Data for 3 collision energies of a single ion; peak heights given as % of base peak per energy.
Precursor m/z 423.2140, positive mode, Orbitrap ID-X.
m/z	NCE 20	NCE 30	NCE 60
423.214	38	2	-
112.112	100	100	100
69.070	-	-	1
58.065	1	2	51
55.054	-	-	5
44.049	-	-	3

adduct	[M+H]+
fragments	112.112 C7H14N+; 58.065 C3H8N+
formula	C22H26N6O3
smiles	O=C(CN1CCCCCC1)Nc1ccc(NC(=O)Cn2nc3ccccn3c2=O)cc1
